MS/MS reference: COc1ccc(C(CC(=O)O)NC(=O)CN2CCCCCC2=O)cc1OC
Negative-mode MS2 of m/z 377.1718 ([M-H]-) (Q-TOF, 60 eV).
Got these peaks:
73.041 100% (C2H5N2O-); 95.051 17% (C6H7O-); 103.055 13% (C8H7-); 122.038 7% (C7H6O2-); 124.077 8% (C7H10NO-); 150.058 5% (C8H8NO2-); 151.088 62% (C8H11N2O-); 169.097 31% (C8H13N2O2-)
